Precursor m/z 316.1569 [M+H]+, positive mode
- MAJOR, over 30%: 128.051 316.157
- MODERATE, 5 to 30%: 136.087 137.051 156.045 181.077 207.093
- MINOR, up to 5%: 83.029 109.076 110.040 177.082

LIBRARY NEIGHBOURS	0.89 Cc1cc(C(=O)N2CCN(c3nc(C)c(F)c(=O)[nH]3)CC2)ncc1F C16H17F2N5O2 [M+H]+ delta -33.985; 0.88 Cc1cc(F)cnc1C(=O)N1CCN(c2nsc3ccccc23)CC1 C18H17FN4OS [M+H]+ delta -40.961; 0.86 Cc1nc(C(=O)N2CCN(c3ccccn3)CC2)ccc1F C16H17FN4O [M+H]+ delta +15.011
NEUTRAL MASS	315.1495
CANDIDATE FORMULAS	C10H26ClN5O2S (+0.2 ppm), C16H18FN5O (+0.3 ppm), C9H26N5O3PS (+0.7 ppm), C13H27F2NOS2 (-1.9 ppm), C8H22FN7O3S (+2.3 ppm); 16 CHNOPSFCl formulas within 5 ppm
FORMULA	C16H18FN5O
SMILES	n1cc(C)cc(F)c1C(=O)N1CCN(c2ncncc2C)CC1
INSTRUMENT	Orbitrap ID-X
COLLISION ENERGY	stepped or merged NCE 20/45/60
